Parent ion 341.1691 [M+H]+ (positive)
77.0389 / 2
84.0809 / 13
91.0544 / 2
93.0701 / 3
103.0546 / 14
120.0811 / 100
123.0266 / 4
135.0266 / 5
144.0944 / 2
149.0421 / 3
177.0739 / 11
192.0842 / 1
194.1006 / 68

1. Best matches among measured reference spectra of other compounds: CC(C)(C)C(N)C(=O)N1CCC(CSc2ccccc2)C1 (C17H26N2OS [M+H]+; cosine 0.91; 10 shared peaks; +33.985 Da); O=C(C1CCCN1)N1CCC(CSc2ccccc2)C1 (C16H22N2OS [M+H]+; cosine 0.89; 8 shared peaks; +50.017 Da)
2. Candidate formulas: C20H24N2OS (+2.6 ppm), C15H24F4N2S (+6.4 ppm), C14H24ClF3N4 (-6.9 ppm), C13H29N2O4PS (+9.6 ppm); 47 CHNOPSFCl formulas within 10 ppm
3. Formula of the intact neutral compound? C20H24N2OS
4. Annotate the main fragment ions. 194.1006 C11H16NS+, 177.0739 C11H13S+, 120.0811 C8H10N+, 103.0546 C8H7+, 84.0809 C5H10N+
5. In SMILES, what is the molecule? NC(Cc1ccccc1)C(=O)N1CCC(CSc2ccccc2)C1
6. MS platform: Bruker timsTOF Pro 2
7. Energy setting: 40 eV
8. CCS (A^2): 176.9
